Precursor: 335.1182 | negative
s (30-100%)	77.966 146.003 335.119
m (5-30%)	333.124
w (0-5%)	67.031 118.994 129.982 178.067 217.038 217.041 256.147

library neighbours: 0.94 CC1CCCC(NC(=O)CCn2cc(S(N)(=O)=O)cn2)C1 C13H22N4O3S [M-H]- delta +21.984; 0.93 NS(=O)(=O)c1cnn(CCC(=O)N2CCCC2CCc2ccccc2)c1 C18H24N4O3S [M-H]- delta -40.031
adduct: [M-H]-
formula: C15H20N4O3S
fragments: 146.003 C3H4N3O2S-, 77.966 NO2S-, 67.031 C3H3N2-
smiles: CC(CNC(=O)CCn1cc(S(N)(=O)=O)cn1)c1ccccc1
instrument: Bruker timsTOF Pro 2
collision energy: 20/40/60 eV combined
ccs: 176.1
